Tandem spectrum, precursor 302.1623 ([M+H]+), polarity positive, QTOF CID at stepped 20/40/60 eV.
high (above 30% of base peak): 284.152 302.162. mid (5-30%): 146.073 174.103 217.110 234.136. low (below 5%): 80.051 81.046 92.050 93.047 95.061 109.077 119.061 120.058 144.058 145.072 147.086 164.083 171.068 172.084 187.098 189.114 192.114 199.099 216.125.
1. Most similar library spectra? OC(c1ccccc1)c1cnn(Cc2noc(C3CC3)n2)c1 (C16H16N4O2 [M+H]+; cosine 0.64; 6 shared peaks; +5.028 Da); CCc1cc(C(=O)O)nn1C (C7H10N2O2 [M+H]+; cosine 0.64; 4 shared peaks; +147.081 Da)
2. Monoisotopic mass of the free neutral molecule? 301.1539
3. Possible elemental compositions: C15H19N5O2 (+3.8 ppm), C15H27NOS2 (+5.4 ppm), C12H23N5O2S (-7.4 ppm); 22 CHNOPSFCl formulas within 10 ppm
4. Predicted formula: C15H19N5O2
5. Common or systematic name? {5-[3-(5-cyclopropyl-1,2,4-oxadiazol-3-yl)piperidin-1-yl]pyrazin-2-yl}methanol
6. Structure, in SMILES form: OCc1cnc(N2CCCC(c3noc(C4CC4)n3)C2)cn1
